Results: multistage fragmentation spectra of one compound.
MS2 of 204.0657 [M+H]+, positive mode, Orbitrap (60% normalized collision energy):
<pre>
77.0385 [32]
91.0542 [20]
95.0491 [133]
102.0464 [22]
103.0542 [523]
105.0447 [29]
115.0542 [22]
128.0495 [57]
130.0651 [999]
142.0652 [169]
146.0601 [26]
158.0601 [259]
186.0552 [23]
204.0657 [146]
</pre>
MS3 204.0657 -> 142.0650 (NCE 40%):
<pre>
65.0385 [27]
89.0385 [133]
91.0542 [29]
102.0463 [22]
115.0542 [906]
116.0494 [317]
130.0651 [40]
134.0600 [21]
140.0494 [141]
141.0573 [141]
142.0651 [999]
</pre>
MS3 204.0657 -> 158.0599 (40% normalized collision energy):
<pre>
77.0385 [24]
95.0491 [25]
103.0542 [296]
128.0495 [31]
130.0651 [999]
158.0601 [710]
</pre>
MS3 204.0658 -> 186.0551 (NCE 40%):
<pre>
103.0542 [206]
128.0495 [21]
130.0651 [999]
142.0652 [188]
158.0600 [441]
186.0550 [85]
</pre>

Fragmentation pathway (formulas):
C11H10NO3+ -(CH2O3)-> C10H8N+
C11H10NO3+ -(CH2O2)-> C10H8NO+
C11H10NO3+ -(H2O)-> C11H8NO2+
1. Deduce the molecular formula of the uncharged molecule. C11H9NO3
2. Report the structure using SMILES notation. Cc1cccc2c(=O)c(C(=O)O)c[nH]c12
3. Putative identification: 4-hydroxy-8-methylquinoline-3-carboxylic acid
